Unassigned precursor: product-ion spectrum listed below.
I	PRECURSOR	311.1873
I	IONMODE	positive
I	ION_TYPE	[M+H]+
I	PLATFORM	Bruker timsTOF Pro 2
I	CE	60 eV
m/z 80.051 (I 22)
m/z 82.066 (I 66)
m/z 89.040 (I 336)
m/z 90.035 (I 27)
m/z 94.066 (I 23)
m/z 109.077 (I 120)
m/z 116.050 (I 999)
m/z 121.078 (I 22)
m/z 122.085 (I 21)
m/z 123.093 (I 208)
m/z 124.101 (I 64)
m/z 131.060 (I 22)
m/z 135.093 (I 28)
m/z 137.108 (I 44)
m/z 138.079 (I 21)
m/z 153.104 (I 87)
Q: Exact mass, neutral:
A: 310.1794
Q: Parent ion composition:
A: C18H23N4O+
Q: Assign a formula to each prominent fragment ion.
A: 153.104 C8H13N2O+, 123.093 C7H11N2+, 116.050 C8H6N+, 109.077 C6H9N2+, 89.040 C7H5+
Q: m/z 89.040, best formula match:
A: C7H5+
Q: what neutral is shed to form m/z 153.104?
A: C10H10N2
Q: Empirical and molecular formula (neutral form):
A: C18H22N4O
Q: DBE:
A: 10
Q: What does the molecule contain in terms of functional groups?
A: tertiary amine, nitrile, benzene ring, morpholine, pyrazole
Q: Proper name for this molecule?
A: 4-{[3-(1,3,5-trimethyl-1H-pyrazol-4-yl)morpholin-4-yl]methyl}benzonitrile
Q: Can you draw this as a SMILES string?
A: Cc1nn(C)c(C)c1C1COCCN1Cc1ccc(C#N)cc1
